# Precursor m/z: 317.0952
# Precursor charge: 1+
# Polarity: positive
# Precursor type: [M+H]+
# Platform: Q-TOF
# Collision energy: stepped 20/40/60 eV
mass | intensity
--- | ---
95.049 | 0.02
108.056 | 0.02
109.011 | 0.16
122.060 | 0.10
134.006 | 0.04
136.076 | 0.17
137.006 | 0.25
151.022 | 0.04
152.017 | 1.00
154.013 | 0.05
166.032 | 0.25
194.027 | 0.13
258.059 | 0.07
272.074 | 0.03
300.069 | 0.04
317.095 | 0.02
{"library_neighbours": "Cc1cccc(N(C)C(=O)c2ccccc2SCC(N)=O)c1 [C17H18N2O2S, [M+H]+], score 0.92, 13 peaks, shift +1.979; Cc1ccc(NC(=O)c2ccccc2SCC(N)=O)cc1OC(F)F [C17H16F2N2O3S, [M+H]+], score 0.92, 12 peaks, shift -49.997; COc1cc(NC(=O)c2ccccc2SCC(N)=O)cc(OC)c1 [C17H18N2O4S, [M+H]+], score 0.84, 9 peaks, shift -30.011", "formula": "C16H16N2O3S", "fragments": "166.032 C8H8NOS+, 152.017 C7H6NOS+, 137.006 C7H5OS+", "rdbe": "10", "smiles": "COc1ccc(NC(=O)c2ccccc2SCC(N)=O)cc1"}
